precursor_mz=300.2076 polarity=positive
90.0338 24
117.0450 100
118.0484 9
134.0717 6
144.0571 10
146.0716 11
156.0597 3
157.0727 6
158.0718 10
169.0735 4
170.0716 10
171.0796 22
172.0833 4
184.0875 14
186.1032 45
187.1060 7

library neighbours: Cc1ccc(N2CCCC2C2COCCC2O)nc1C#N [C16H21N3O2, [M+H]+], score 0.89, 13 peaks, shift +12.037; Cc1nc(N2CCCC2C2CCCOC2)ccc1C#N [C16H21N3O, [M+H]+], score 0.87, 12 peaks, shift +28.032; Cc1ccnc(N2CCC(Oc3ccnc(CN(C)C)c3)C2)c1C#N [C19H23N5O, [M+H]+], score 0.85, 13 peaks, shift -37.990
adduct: [M+H]+
candidate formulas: C18H25N3O (+1.9 ppm), C8H23F2N9O (+3.2 ppm), C16H30NO2P (-3.7 ppm), C11H22FN9 (+7.0 ppm); 11 CHNOPSFCl formulas within 10 ppm
formula: C18H25N3O
precursor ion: C18H26N3O+
smiles: C1CCN(c2ccc(C)c(C#N)n2)C1C1CCCCC1(C)O
instrument: Bruker timsTOF Pro 2
collision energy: 60 eV
ccs: 170.8
